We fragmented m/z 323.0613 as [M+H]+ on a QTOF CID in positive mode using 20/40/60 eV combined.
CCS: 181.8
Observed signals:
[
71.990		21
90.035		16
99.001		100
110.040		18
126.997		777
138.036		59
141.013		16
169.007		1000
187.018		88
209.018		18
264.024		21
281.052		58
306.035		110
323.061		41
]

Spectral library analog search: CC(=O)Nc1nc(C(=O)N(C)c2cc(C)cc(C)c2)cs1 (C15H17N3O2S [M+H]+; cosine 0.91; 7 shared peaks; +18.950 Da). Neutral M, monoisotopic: 322.0536. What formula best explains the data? C13H11FN4O3S. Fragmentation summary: 306.035 C13H9FN3O3S+; 281.052 C11H10FN4O2S+; 169.007 C6H5N2O2S+; 138.036 C7H5FNO+; 99.001 C3H3N2S+. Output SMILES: CC(=O)Nc1nc(C(=O)Nc2ccc(F)c(C(N)=O)c2)cs1.
